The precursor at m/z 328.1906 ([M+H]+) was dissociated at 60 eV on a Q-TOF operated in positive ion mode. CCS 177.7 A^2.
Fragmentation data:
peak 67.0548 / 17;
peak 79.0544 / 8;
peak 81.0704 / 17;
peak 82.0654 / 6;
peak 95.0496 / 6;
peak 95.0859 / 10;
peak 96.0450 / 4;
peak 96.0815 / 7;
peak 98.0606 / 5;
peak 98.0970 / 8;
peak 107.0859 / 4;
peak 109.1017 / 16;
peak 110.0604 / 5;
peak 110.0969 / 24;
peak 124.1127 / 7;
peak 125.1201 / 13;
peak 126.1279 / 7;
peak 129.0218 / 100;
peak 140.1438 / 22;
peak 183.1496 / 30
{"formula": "C15H26ClN5O", "smiles": "C1CN(C)C(CNC(=O)NCc2nn(C)cc2Cl)C(C)(C)C1"}
